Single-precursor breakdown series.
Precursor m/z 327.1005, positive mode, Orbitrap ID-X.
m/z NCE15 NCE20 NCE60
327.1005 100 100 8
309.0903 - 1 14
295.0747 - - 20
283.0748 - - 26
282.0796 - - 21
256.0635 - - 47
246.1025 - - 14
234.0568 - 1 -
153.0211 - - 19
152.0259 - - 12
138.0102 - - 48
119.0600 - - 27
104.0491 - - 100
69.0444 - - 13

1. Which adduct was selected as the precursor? [M+H]+
2. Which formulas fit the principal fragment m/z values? 309.0903 C17H14ClN4+, 295.0747 C16H12ClN4+, 283.0748 C15H12ClN4+, 246.1025 C16H12N3+
3. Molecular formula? C17H15ClN4O
4. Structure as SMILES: OCCNc1nc(-c2ccccc2)nnc1-c1ccc(Cl)cc1
